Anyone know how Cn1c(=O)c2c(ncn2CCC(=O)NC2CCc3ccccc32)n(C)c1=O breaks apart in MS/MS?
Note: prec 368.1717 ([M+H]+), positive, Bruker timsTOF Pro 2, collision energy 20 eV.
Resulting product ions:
72.044; 3
117.070; 100
188.107; 2
230.028; 6
235.083; 34
252.109; 61
368.172; 17
Ion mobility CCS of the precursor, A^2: 187.0
